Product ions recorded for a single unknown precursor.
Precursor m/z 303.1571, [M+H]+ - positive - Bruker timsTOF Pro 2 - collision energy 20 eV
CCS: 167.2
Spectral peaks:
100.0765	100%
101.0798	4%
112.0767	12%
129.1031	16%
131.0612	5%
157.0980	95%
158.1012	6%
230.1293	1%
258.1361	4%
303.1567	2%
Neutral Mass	302.1491
Fragments	258.1361 C13H16N5O+; 157.0980 C7H13N2O2+; 129.1031 C6H13N2O+; 112.0767 C6H10NO+; 100.0765 C5H10NO+
Formula	C14H18N6O2
Rdbe	9
Groups	amide, tertiary amine, benzene ring, morpholine
Smiles	CC1OCCN(Cc2nnnn2-c2ccccc2)C1C(N)=O
